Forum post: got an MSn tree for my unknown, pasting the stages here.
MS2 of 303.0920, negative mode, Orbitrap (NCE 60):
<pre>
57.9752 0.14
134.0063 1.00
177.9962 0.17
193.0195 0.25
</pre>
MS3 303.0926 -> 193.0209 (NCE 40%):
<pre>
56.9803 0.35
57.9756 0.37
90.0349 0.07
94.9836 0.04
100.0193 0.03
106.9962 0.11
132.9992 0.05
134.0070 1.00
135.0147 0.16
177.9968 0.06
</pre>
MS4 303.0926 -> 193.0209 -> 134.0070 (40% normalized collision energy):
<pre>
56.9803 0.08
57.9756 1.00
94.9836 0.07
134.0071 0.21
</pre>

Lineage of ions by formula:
C14H15N4O2S- -(C5H8N3)-> C9H7NO2S- -(C2H3O2)-> C7H4NS-
1. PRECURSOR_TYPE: [M-H]-
2. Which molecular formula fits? C14H16N4O2S
3. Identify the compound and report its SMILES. COC(=O)c1cc2cc(CNCCn3ccnc3)sc2[nH]1
